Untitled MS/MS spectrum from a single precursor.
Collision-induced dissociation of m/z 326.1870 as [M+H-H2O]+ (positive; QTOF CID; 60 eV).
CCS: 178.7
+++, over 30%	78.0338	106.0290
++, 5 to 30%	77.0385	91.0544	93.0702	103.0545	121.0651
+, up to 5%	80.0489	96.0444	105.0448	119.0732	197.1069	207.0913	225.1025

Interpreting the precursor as [M+H-H2O]+ gives M = 326.1870 + 17.0033, i.e. 343.1903 Da.
Searched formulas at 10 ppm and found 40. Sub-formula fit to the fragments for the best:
C16H26FN3O4 -1.3 ppm, 95%
C19H25N3O3 +2.0 ppm, 99%
C14H26ClN7O +4.5 ppm, 95%
C13H26N7O2P +5.0 ppm, 98%
C12H22FN9O2 +6.5 ppm, 100%
Candidate C19H25N3O3 preferred (+2.0 ppm, RDBE 9); candidates such as C12H22FN9O2 achieve the same coverage only with more heteroatom kinds.
Peak-by-peak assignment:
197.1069 C13H13N2+, loss of C6H11NO2
121.0651 C8H9O+, loss of C11H15N3O
106.0290 C6H4NO+, loss of C13H20N2O
105.0448 C6H5N2+, loss of C13H19NO2
96.0444 C5H6NO+, loss of C14H18N2O
93.0702 C7H9+, loss of C12H15N3O2
91.0544 C7H7+, loss of C12H17N3O2
78.0338 C5H4N+, loss of C14H20N2O2
77.0385 C6H5+, loss of C13H19N3O2
Taken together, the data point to rac-(1R,6S,7S)-3-[1-(5-methylpyridin-2-yl)piperidine-4-carbonyl]-3-azabicyclo[4.1.0]heptane-7-carboxylic acid (C19H25N3O3; O=C(O)C1C2CCN(C(=O)C3CCN(c4ccc(C)cn4)CC3)CC21).
